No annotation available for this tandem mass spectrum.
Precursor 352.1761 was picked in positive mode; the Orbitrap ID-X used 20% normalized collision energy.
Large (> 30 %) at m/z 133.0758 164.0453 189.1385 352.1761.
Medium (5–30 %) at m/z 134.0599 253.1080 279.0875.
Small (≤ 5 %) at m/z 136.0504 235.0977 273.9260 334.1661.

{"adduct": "[M+H]+", "formula": "C19H21N5O2", "smiles": "Cc1cc(C(=O)NCC(C)C)ccc1NC(=O)c1ccc2[nH]ncc2n1", "name": "N-{2-methyl-4-[(2-methylpropyl)carbamoyl]phenyl}-1H-pyrazolo[4,3-b]pyridine-5-carboxamide"}
